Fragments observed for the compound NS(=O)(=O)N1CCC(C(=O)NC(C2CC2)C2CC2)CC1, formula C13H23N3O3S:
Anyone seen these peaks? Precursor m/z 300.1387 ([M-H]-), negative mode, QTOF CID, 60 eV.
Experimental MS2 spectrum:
MZ 63.963 INT 7.3 O2S-; MZ 77.966 INT 100.0 NO2S-; MZ 78.985 INT 2.1; MZ 94.991 INT 4.9 H3N2O2S-; MZ 127.087 INT 15.1 C6H11N2O-; MZ 151.089 INT 2.7; MZ 219.150 INT 9.1 C13H19N2O-; MZ 221.165 INT 10.2 C13H21N2O-
Ion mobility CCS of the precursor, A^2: 169.0
